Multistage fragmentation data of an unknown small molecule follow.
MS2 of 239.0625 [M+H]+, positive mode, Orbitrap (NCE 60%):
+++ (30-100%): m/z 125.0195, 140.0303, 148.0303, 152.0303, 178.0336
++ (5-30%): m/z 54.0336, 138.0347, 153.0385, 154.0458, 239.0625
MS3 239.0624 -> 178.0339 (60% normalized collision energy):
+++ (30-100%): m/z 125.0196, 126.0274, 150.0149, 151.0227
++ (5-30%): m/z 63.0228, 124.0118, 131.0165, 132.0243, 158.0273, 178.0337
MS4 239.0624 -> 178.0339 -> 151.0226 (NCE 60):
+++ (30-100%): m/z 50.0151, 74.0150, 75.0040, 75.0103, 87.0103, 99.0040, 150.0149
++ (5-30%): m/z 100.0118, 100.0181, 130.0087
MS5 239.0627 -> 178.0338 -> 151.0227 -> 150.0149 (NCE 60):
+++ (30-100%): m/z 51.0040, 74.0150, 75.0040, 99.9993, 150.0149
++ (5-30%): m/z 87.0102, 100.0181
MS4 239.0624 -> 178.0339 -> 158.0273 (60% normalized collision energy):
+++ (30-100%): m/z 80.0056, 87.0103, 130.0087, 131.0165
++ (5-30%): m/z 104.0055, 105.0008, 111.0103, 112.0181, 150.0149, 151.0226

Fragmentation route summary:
C11H9F2N2O2+ -(C2H5O2)-> C9H4F2N2+ -(CHN)-> C8H3F2N+ -(H)-> C8H2F2N+
C11H9F2N2O2+ -(C2H5O2)-> C9H4F2N2+ -(FH)-> C9H3FN2+
Suggest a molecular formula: C11H8F2N2O2. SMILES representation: Cc1cc(C(=O)O)nn1-c1c(F)cccc1F.
